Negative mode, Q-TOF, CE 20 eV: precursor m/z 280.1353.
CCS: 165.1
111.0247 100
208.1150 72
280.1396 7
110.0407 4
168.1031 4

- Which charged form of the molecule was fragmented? [M-H]-
- Which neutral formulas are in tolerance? C12H25Cl2N3 (+0.1 ppm), C15H20FNO3 (-0.5 ppm), C10H24ClN5S (-5.4 ppm), C13H20ClN5 (+6.6 ppm); 17 CHNOPSFCl formulas within 10 ppm
- Based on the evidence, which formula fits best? C15H20FNO3
- Key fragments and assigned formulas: 208.1150 C12H15FNO-, 168.1031 C9H14NO2-, 111.0247 C6H4FO-
- Top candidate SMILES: CC(Oc1cccc(F)c1)C(=O)NC(C)C1CCOC1
